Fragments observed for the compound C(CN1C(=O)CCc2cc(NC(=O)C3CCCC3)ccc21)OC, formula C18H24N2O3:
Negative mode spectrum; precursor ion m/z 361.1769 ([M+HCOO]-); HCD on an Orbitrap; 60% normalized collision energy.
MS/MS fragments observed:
strong (> 30 %): 44.9980,187.0516 [C10H7N2O2-] | medium (5–30 %): 160.0644 [C9H8N2O-],256.1224 [C15H16N2O2-],315.1726 [C18H23N2O3-] | weak (≤ 5 %): 219.1144 [C12H15N2O2-]
